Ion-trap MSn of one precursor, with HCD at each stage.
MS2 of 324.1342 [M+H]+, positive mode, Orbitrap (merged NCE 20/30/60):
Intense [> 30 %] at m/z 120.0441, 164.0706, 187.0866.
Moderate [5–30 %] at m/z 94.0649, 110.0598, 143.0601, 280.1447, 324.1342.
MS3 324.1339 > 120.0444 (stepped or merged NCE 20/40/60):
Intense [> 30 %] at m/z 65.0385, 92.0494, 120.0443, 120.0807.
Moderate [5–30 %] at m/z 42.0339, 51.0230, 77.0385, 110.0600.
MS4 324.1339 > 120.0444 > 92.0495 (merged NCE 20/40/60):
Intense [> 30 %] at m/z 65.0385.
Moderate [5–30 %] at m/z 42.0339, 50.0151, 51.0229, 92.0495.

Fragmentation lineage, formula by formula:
C18H18N3O3+ -(C11H12N2O2)-> C7H6NO+ -(CO)-> C6H6N+
Question: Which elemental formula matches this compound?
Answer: C18H17N3O3
Question: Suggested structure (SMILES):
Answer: Cc1ccc(C(=O)OCCn2c(C)nc3ccccc3c2=O)cn1
